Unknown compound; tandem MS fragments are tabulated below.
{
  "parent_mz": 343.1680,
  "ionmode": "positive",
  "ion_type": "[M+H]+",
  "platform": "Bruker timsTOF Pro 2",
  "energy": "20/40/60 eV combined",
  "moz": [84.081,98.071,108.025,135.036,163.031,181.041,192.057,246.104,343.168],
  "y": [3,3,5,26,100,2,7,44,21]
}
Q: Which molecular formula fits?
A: C17H19FN6O
Q: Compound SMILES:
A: Cc1nc(C)n(C2CCCN(C(=O)c3cc(F)cc4[nH]cnc34)C2)n1
